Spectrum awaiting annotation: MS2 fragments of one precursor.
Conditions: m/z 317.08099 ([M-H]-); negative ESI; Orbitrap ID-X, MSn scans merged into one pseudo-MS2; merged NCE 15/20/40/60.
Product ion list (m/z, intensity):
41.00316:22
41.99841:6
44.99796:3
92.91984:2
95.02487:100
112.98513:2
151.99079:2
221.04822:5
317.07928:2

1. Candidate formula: C15H15ClN4O2
2. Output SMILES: O=C(Nc1ccc(Cl)cc1)N1CCC(Oc2ccncn2)C1
